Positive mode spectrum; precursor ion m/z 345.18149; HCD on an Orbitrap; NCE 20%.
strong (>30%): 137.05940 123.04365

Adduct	[M+H]+
Formula	C19H24N2O4
Smiles	CCCc1occc1C(=O)N1CCN(C(=O)c2cc(C)oc2C)CC1
